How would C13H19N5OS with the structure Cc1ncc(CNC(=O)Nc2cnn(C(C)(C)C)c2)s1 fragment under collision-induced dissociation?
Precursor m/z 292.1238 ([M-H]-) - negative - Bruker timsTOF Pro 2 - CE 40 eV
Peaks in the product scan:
Strong (> 30 %) | 81.034; 98.007 [C4H4NS-]; 111.986; 127.033 [C5H7N2S-]
Medium (5–30 %) | 86.007 [C3H4NS-]; 93.046; 108.020 [C4H2N3O-]
Weak (≤ 5 %) | 83.994; 107.014 [C4HN3O-]; 138.105 [C7H12N3-]
